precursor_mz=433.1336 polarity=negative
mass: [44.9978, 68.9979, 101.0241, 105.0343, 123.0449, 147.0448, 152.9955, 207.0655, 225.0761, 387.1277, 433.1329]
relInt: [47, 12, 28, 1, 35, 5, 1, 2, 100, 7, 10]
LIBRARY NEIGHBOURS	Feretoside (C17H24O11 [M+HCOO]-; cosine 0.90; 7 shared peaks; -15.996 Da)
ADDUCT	[M+HCOO]-
CANDIDATE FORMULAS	C11H25FN6O4S2 (-2.3 ppm), C24H21ClN2O (+3.0 ppm), C17H24O10 (-4.0 ppm); 64 CHNOPSFCl formulas within 5 ppm
FORMULA	C17H24O10
PRECURSOR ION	C18H25O12-
NP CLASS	Terpenoids > Monoterpenoids
SMILES	COC(=O)C1=COC(OC2OC(CO)C(O)C(O)C2O)C2C(CO)=CCC12
NAME	Geniposide
MAIN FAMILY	Rubiaceae
INSTRUMENT	Orbitrap ID-X
COLLISION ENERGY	NCE 15/20/60 merged
